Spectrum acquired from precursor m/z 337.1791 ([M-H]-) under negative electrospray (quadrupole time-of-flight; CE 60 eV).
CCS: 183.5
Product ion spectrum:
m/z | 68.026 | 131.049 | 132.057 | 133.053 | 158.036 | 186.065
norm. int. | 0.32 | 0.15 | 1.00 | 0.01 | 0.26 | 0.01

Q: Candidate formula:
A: C18H22N6O
Q: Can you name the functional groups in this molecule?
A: amide, benzene ring, imidazole
Q: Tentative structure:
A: n1(C(C)C(=O)Nc2nc3ccccc3n2C2CCCCC2)cncn1
